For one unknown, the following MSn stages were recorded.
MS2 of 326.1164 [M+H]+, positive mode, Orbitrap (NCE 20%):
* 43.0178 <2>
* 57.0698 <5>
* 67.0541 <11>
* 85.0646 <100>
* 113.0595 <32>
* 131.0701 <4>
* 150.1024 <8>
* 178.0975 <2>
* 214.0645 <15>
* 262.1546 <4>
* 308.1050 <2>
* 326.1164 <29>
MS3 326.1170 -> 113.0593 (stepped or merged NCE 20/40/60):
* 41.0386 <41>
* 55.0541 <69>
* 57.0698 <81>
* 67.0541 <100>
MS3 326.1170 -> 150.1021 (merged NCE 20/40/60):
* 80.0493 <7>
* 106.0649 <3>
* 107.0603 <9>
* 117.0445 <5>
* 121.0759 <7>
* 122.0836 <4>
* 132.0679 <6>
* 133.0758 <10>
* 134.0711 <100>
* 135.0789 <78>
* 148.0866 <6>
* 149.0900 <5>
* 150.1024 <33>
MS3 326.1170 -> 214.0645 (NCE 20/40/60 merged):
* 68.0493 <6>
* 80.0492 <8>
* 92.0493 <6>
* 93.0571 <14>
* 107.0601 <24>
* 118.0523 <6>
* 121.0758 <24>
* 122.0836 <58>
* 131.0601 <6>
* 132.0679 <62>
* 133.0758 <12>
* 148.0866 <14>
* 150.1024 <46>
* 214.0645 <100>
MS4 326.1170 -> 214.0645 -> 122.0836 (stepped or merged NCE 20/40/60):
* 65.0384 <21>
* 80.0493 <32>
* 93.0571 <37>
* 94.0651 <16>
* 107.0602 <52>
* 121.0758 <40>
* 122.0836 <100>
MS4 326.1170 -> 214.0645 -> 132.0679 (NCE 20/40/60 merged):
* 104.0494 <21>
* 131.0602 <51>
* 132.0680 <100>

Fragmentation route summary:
C14H20N3O4S+ -(C8H11N3O2S)-> C6H9O2+
C14H20N3O4S+ -(C6H8O4S)-> C8H12N3+
C14H20N3O4S+ -(C6H8O2)-> C8H12N3O2S+ -(CH2NO2S)-> C7H10N2+
C14H20N3O4S+ -(C6H8O2)-> C8H12N3O2S+ -(H4NO2S)-> C8H8N2+
Which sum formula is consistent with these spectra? C14H19N3O4S. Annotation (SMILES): CN1c2ccc(NC(=O)C3CCOCC3)cc2N(C)S1(=O)=O.
